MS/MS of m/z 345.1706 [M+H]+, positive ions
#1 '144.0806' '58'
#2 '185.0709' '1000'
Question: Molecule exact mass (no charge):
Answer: 344.1637
Question: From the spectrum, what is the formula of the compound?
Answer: C21H20N4O
Question: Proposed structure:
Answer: Cc1cnn(-c2ccccc2)c1C(=O)NCCc1c[nH]c2ccccc12
Question: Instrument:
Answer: Orbitrap ID-X
Question: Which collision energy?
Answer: NCE 30
